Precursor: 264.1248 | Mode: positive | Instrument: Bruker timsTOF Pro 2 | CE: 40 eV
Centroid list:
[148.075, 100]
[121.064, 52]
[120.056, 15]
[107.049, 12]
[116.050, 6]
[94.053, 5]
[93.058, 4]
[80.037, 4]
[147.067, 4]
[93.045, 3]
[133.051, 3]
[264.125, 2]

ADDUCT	[M+H]+
NEUTRAL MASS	263.1171
PRECURSOR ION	C15H14N5+
FRAGMENTS	148.075 C7H8N4+, 120.056 C6H6N3+, 116.050 C8H6N+
FORMULA	C15H13N5
RDBE	12
GROUPS	aniline nitrogen, nitrile, benzene ring, pyridine, pyrazole
SMILES	Cc1n[nH]c2ncc(NCc3ccc(C#N)cc3)cc12
NAME	4-[({3-methyl-1H-pyrazolo[3,4-b]pyridin-5-yl}amino)methyl]benzonitrile
